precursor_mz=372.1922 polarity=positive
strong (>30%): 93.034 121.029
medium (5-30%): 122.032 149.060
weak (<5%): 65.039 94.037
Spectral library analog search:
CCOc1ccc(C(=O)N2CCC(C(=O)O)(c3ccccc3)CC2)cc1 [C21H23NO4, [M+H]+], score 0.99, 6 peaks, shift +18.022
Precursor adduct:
[M+H]+
Which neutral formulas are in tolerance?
C20H31ClFNS (-0.1 ppm), C20H25N3O4 (+1.1 ppm), C13H22FN9O3 (+5.3 ppm), C15H31FNO6P (-6.4 ppm), C23H27ClFN (+8.9 ppm); 60 CHNOPSFCl formulas within 10 ppm
Deduce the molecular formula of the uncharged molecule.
C20H25N3O4
Which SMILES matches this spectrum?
CCOc1ccc(C(=O)N2CCC(OC)(c3nc(C4CC4)no3)CC2)cc1
MS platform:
Bruker timsTOF Pro 2
Energy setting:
60 eV
Collision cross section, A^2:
198.8
